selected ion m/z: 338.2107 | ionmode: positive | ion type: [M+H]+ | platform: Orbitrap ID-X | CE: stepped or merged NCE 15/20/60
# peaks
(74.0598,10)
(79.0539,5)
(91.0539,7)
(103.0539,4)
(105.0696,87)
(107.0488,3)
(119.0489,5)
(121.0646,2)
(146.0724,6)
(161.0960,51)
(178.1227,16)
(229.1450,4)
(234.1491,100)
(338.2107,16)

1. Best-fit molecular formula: C22H27NO2
2. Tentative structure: CCC(=O)N(C1CCc2c(cccc2OC)C1)C(C)c1ccccc1
